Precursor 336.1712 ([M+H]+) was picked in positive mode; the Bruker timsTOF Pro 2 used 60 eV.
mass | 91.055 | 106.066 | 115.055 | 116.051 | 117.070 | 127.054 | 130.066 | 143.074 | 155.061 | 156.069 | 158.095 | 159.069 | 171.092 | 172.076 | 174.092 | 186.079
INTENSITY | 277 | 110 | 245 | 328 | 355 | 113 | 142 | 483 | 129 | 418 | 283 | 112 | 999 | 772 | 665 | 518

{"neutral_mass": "335.1634", "precursor_ion": "C20H22N3O2+", "fragments": "186.079 C11H10N2O+; 172.076 C11H10NO+; 171.092 C11H11N2+; 156.069 C10H8N2+; 155.061 C10H7N2+; 130.066 C9H8N+; 116.051 C8H6N+; 91.055 C7H7+", "diagnostic_ions": "91.055 = benzyl/tropylium", "formula": "C20H21N3O2", "rdbe": "12", "groups": "amide, benzene ring, pyrimidine", "name": "N-(4-methylphenyl)-2-[4-oxo-6-(propan-2-yl)-3,4-dihydroquinazolin-2-yl]acetamide", "smiles": "Cc1ccc(NC(=O)Cc2nc3ccc(C(C)C)cc3c(=O)[nH]2)cc1"}
